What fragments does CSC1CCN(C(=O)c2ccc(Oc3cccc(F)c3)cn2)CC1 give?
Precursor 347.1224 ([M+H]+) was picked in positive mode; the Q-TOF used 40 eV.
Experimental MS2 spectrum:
133.0453 <0.12>
160.0563 <0.04>
188.0514 <1.00>
206.0617 <0.03>
216.0462 <0.18>
CCS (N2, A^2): 185.4
